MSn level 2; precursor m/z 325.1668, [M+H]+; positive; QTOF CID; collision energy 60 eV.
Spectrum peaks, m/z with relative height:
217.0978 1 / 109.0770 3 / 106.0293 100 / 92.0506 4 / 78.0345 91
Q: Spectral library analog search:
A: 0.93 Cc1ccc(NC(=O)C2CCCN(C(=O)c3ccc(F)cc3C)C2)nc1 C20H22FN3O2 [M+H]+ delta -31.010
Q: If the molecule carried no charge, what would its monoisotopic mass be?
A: 324.1586
Q: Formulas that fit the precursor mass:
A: C18H20N4O2 (+2.8 ppm), C12H22F2N4O4 (-4.3 ppm), C15H24N4O2S (-7.6 ppm); 33 CHNOPSFCl formulas within 10 ppm
Q: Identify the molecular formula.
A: C18H20N4O2
Q: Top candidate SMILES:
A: Cc1cccnc1NC(=O)C1CCCCN1C(=O)c1cccnc1
